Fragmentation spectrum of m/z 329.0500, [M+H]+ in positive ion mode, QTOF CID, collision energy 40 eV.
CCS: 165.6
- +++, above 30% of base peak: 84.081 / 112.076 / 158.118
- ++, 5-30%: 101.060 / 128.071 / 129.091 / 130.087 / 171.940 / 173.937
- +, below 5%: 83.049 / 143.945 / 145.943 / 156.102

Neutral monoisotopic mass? 328.0423
Deduce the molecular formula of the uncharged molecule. C13H17BrN2O3
State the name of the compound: ethyl 1-(4-bromo-1H-pyrrole-2-carbonyl)piperidine-3-carboxylate
Structure, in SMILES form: CCOC(=O)C1CCCN(C(=O)c2cc(Br)c[nH]2)C1
